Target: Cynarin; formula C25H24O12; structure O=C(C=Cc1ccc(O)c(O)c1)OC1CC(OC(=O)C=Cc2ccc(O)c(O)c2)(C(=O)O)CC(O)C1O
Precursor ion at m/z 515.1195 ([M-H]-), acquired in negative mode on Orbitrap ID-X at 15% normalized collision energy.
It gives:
353.0863   100 (C16H17O9-)
515.1180   21 (C25H23O12-)
191.0557   15 (C7H11O6-)
335.0754   6 (C16H15O8-)
